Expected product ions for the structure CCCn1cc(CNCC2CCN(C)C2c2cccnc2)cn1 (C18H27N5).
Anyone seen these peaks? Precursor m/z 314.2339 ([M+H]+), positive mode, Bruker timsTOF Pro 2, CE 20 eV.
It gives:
Intense (30-100%): 123.092
Moderate (5-30%): 81.044	163.123	314.234
Ion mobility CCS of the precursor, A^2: 179.8
